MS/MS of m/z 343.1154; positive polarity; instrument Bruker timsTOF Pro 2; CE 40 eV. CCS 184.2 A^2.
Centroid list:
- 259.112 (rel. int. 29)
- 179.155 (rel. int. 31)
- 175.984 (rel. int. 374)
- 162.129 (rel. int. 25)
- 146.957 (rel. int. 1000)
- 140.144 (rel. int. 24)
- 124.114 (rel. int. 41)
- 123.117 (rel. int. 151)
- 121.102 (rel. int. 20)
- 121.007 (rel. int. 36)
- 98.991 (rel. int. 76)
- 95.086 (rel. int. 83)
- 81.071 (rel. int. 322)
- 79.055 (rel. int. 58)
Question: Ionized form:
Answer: [M+H]+
Question: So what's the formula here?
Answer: C15H22N2O3S2
Question: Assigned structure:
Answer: O=S(=O)(NCC(=O)N1CC=C(C(C)(C)C)CC1)c1cccs1
Question: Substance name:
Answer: N-[2-(4-tert-butyl-1,2,3,6-tetrahydropyridin-1-yl)-2-oxoethyl]thiophene-2-sulfonamide
